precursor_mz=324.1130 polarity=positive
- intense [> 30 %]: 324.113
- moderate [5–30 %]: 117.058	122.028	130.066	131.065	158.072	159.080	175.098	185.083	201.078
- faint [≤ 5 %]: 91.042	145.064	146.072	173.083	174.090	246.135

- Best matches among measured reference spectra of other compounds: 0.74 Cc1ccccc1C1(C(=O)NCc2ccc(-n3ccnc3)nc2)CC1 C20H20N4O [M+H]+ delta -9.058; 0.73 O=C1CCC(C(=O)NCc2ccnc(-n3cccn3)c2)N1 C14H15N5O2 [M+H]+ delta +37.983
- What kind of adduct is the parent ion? [M+H]+
- Neutral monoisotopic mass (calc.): 323.1052
- Formula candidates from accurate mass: C13H17N5O3S (+1.6 ppm), C11H19F5NO2P (-5.1 ppm), C8H15F2N9OS (-9.6 ppm); 56 CHNOPSFCl formulas within 10 ppm
- State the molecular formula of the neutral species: C13H17N5O3S
- Annotate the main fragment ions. 201.078 C10H9N4O+, 185.083 C10H9N4+, 175.098 C9H11N4+, 173.083 C9H9N4+, 158.072 C9H8N3+, 122.028 C3H8NO2S+, 91.042 C6H5N+
- Enter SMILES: CN(CC(=O)NCc1ccnc(-n2cccn2)c1)S(C)(=O)=O
- MS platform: Bruker timsTOF Pro 2
- Which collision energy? stepped 20/40/60 eV
- Collision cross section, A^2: 167.5
